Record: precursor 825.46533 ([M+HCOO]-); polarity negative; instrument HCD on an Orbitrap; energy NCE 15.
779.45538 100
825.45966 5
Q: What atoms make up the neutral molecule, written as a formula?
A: C42H68O13
Q: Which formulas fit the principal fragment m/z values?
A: 779.45538 C42H67O13-
Q: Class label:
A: Prenol lipids / Terpene glycosides
Q: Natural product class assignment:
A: Terpenoids / Triterpenoids
Q: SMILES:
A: CC1(C)CCC23COC4(C=CC5C6(C)CCC(OC7OC(C)C(O)C(OC8OC(CO)C(O)C(O)C8O)C7O)C(C)(CO)C6CCC5(C)C4(C)CC2O)C3C1
